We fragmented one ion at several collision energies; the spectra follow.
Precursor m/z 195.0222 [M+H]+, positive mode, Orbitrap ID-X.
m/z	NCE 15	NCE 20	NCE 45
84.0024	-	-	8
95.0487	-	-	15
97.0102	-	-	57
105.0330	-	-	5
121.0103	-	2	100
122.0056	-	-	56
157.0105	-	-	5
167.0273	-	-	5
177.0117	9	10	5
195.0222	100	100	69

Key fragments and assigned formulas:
177.0117 C8H5N2OS+
Formula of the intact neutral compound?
C8H6N2O2S
Give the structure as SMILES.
c1(-c2cccs2)cc(C(=O)O)n[nH]1
